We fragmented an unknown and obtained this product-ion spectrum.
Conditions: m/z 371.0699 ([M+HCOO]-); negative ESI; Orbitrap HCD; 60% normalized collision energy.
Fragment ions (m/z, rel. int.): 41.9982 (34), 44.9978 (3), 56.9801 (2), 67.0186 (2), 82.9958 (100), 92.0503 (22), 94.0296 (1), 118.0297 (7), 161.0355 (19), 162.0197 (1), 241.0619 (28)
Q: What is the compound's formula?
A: C17H14N2O3S
Q: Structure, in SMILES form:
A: O=C(NCc1ccco1)c1cccc(NC(=O)c2cccs2)c1
Q: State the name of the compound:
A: N-(3-{[(2-furylmethyl)amino]carbonyl}phenyl)-2-thiophenecarboxamide
